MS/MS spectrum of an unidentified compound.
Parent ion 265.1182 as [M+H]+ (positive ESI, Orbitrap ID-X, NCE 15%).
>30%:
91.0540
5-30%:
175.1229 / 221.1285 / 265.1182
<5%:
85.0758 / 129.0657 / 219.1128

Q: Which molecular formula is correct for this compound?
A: C13H16N2O4
Q: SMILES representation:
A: c1ccccc1COC(=O)N1CCNC(C(=O)O)C1
